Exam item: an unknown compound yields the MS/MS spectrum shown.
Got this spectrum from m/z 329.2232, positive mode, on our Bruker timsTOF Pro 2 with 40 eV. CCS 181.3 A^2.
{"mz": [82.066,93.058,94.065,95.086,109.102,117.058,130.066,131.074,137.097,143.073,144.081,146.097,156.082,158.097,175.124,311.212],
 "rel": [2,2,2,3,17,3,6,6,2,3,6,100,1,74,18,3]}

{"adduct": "[M+H]+", "neutral_mass": "328.2151", "precursor_ion": "C20H29N2O2+", "fragments": "175.124 C11H15N2+, 158.097 C11H12N+, 146.097 C10H12N+, 144.081 C10H10N+, 131.074 C9H9N+, 130.066 C9H8N+, 109.102 C8H13+, 95.086 C7H11+", "formula": "C20H28N2O2", "rdbe": "8", "groups": "amide, alcohol, pyridine, piperidine", "smiles": "O=C(CC1CC2CCC1C2)N1CCC(O)(Cc2ccccn2)CC1"}
